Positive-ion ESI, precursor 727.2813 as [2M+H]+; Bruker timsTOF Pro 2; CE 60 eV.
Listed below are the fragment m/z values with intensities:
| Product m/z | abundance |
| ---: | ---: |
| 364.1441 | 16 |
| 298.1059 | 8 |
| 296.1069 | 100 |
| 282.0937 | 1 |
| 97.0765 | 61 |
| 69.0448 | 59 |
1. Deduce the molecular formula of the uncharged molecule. C16H21N5O3S
2. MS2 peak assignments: 364.1441 C16H22N5O3S+, 97.0765 C5H9N2+, 69.0448 C3H5N2+
3. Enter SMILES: CNC(=O)c1ccc(S(=O)(=O)N2CCN(C)C(c3ncc[nH]3)C2)cc1
4. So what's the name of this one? 4-{[3-(1H-imidazol-2-yl)-4-methylpiperazin-1-yl]sulfonyl}-N-methylbenzamide
